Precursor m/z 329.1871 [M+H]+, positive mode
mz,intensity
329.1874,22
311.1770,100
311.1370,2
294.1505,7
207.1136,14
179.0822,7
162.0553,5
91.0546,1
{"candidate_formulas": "C14H27F3N2OS (+0.6 ppm), C19H24N2O3 (+3.4 ppm), C11H29ClN6OS (-4.2 ppm); 19 CHNOPSFCl formulas within 5 ppm", "formula": "C19H24N2O3", "fragments": "311.1770 C19H23N2O2+; 294.1505 C19H20NO2+; 207.1136 C11H15N2O2+; 179.0822 C9H11N2O2+; 162.0553 C9H8NO2+", "class": "Benzene and substituted derivatives / Benzoic acids and derivatives", "smiles": "CC(CCc1ccccc1)NCC(O)c1ccc(O)c(C(N)=O)c1", "name": "labetalol", "instrument": "Orbitrap ID-X", "collision_energy": "NCE 15"}
